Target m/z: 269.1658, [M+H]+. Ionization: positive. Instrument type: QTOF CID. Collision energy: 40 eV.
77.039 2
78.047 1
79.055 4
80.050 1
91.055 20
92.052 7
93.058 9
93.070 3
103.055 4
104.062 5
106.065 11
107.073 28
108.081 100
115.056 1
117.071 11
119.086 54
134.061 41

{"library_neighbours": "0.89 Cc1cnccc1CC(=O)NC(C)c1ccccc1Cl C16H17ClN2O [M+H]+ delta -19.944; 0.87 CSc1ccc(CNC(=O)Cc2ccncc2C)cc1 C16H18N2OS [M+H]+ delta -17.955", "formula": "C17H20N2O", "diagnostic_ions": "91.055 = benzyl/tropylium", "smiles": "c1(CC(=O)NCc2ccc(CC)cc2)ccncc1C"}
